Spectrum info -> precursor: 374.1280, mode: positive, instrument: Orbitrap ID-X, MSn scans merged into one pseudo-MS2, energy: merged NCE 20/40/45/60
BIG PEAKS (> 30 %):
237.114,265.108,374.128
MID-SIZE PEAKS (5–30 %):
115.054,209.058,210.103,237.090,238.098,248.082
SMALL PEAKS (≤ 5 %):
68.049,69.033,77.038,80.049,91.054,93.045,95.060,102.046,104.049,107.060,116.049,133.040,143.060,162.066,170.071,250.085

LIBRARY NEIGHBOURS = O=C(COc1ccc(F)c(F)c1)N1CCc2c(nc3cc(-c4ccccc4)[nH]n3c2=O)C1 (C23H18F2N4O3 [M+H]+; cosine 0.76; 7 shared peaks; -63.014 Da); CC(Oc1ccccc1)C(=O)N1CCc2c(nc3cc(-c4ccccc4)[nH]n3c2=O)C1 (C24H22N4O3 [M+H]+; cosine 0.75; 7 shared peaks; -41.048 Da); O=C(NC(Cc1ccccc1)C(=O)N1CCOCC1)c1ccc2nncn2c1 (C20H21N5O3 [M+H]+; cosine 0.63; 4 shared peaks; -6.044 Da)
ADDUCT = [M+H]+
NEUTRAL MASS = 373.1209
CANDIDATE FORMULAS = C17H19N5O3S (-0.4 ppm), C20H15F4N3 (+1.4 ppm), C12H20ClN9OS (+1.9 ppm), C12H14F3N9O2 (-4.1 ppm); 49 CHNOPSFCl formulas within 5 ppm
FORMULA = C17H19N5O3S
FRAGMENTS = 265.108 C15H13N4O+; 248.082 C15H10N3O+; 237.114 C14H13N4+
NAME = N~6~,N~6~-DIMETHYL-9-OXO-2-PHENYL-5,7,8,9-TETRAHYDROPYRAZOLO[1,5-A]PYRIDO[3,4-D]PYRIMIDINE-6(1H)-SULFONAMIDE
SMILES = CN(C)S(=O)(=O)N1CCc2c(nc3cc(-c4ccccc4)[nH]n3c2=O)C1
